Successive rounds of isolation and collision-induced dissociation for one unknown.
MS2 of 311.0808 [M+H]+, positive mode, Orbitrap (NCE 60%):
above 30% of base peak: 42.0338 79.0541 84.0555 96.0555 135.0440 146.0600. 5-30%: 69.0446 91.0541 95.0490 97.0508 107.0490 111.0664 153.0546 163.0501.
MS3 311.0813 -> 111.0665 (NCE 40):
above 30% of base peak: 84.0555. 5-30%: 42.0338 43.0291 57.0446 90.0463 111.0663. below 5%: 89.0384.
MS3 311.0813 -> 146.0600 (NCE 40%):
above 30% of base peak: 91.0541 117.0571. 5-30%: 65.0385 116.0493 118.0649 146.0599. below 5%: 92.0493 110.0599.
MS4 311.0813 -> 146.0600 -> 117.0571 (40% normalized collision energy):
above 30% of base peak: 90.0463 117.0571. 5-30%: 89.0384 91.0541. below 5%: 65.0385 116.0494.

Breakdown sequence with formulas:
C12H15N4O4S+ -(C8H8O4S)-> C4H7N4+
FORMULA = C12H14N4O4S
SMILES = Cc1cc(S(=O)(=O)NCc2nncn2C)ccc1C(=O)O
